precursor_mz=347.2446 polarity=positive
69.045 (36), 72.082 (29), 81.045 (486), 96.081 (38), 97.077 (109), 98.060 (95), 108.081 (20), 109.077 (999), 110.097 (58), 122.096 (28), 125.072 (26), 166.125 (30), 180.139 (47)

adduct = [M+H]+
candidate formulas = C12H30N10S (-0.7 ppm), C19H30N4O2 (+1.3 ppm), C17H35N2O3P (-3.5 ppm), C14H31ClN8 (+3.8 ppm), C16H34N4O2S (-8.4 ppm); 17 CHNOPSFCl formulas within 10 ppm
formula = C19H30N4O2
precursor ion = C19H31N4O2+
fragments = 109.077 C6H9N2+, 97.077 C5H9N2+, 81.045 C4H5N2+
groups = amide, secondary amine, piperidine, imidazole
smiles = n1ccn(CC)c1CN(C(=O)C1CCCOC1)C1CC12CCNCC2
instrument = Bruker timsTOF Pro 2
collision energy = 60 eV
ccs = 184.3
